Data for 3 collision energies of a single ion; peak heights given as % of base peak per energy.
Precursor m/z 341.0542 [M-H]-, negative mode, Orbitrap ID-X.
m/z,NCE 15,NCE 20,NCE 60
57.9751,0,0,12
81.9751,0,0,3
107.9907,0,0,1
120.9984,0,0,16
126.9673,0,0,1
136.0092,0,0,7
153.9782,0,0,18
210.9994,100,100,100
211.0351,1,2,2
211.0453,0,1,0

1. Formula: C16H14N4OS2
2. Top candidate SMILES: Cc1cc2c(=O)n(C)c(SCc3nc4ccccc4[nH]3)nc2s1
